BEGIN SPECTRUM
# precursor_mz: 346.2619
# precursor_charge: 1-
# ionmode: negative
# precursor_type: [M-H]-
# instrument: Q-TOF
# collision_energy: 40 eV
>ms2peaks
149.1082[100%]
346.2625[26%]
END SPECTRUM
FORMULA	C19H33N5O
FRAGMENTS	149.1082 C9H13N2-
GROUPS	amide; tertiary amine; piperazine; pyrazole
SMILES	CCN1CCN(C(C)CNC(=O)c2c[nH]nc2C2CCCCC2)CC1
NAME	3-cyclohexyl-N-[2-(4-ethylpiperazin-1-yl)propyl]-1H-pyrazole-4-carboxamide
